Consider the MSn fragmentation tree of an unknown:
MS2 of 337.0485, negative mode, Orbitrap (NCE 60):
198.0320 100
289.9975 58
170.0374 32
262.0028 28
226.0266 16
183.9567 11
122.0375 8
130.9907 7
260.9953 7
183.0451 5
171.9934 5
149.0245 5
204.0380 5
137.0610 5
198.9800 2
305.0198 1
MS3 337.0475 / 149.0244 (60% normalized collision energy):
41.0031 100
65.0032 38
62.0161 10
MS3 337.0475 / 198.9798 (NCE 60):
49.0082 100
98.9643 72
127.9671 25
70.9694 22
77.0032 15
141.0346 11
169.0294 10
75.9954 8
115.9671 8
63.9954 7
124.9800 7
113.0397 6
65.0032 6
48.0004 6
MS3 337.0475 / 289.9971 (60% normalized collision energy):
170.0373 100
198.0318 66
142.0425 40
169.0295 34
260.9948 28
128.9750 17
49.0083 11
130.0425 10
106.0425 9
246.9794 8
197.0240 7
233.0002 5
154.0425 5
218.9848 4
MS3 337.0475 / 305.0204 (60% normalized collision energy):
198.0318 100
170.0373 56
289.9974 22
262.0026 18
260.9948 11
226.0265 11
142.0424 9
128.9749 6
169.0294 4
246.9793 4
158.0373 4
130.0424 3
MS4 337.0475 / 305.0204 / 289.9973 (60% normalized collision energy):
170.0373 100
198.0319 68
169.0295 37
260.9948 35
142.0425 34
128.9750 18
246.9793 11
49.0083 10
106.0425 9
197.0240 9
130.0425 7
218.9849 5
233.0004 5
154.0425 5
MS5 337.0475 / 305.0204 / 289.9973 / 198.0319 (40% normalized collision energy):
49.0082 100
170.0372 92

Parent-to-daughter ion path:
C16H14ClO6-, minus C8H9ClO3 gives C8H5O3-
C16H14ClO6-, minus C8H10O2 gives C8H4ClO4-
C16H14ClO6-, minus C2H7O gives C14H7ClO5-
C16H14ClO6-, minus CH4O gives C15H10ClO5-, minus CH3 gives C14H7ClO5-
Question: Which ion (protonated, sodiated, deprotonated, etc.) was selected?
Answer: [M-H]-
Question: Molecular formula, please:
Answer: C16H15ClO6
Question: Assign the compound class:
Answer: Benzene and substituted derivatives / Benzophenones
Question: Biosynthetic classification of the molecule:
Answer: Polyketides > Phloroglucinols
Question: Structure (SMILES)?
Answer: COc1cc(O)c(C(=O)c2c(C)cc(O)cc2OC)c(O)c1Cl
Question: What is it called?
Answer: Griseophenone B
Question: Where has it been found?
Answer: Penicillium concentricum, Penicillium canescens
